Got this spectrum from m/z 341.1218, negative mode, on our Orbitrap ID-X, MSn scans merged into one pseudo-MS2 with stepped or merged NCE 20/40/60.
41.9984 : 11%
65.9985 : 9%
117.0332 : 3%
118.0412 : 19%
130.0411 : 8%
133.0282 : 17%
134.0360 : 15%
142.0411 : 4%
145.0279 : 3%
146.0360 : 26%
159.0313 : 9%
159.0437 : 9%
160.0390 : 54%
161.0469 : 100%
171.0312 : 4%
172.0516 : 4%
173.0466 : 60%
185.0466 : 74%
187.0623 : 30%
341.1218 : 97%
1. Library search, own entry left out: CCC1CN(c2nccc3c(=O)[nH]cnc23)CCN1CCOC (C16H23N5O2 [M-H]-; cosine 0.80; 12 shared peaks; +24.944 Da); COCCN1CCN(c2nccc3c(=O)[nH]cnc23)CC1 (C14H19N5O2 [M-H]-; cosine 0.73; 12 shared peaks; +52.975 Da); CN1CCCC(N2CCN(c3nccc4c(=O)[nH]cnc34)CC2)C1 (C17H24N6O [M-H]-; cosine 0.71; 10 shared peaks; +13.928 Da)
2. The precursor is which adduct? [M-H]-
3. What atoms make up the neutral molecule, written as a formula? C18H16F2N4O
4. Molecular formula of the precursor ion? C18H15F2N4O-
5. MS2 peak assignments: 187.0623 C9H7N4O-, 185.0466 C9H5N4O-, 173.0466 C8H5N4O-, 161.0469 C7H5N4O-, 160.0390 C7H4N4O-, 146.0360 C7H4N3O-, 118.0412 C6H4N3-, 41.9984 CNO-
6. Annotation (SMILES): O=c1[nH]cnc2c(N3CCC(c4ccc(F)c(F)c4)CC3)nccc12
